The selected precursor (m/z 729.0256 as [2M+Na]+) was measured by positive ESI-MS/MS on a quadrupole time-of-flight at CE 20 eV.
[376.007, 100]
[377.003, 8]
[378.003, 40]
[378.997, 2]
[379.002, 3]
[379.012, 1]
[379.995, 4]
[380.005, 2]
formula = C13H12ClN5OS2
rdbe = 10
